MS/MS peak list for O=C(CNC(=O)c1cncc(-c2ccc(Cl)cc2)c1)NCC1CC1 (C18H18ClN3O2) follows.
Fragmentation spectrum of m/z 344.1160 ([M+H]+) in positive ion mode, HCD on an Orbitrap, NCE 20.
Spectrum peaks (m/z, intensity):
m/e:
245.0477 273.0428 72.0807 344.1159 216.0211 55.0542
Relative:
1.000 0.582 0.443 0.409 0.377 0.100
assignment:
[C13H10ClN2O+] [C14H10ClN2O2+] [C4H10N+] [C18H19ClN3O2+] [C12H7ClNO+] [C4H7+]
